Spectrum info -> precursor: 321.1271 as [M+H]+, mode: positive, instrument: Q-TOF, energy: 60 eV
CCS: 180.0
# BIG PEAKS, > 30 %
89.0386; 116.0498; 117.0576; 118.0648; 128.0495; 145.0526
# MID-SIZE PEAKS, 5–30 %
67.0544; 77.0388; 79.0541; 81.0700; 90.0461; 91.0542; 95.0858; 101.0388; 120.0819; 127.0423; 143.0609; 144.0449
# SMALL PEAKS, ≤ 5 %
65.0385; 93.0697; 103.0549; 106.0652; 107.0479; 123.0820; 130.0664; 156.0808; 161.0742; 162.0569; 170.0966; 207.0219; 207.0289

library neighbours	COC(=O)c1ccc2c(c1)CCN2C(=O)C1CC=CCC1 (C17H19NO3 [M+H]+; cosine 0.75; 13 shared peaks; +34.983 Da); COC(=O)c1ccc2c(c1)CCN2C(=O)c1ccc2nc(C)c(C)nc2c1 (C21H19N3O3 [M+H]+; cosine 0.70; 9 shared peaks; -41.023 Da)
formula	C16H20N2O3S
fragments	118.0648 C8H8N+; 117.0576 C8H7N+; 116.0498 C8H6N+
smiles	NS(=O)(=O)c1ccc2c(c1)N(C(=O)CC1=CCCCC1)CC2
name	1-[2-(cyclohex-1-en-1-yl)acetyl]-2,3-dihydro-1H-indole-6-sulfonamide
